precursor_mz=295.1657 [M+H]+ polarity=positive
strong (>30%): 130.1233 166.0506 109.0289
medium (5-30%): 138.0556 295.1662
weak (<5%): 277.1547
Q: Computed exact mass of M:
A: 294.1580
Q: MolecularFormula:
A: C15H22N2O4
Q: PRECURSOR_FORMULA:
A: C15H23N2O4+
Q: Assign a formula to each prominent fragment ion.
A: 166.0506 C8H8NO3+; 130.1233 C7H16NO+; 109.0289 C6H5O2+
Q: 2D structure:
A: N(CC)(CC1CCOC1)C(=O)CNC(=O)c1ccoc1C
Q: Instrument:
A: Bruker timsTOF Pro 2
Q: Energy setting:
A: 20 eV
Q: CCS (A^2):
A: 166.0
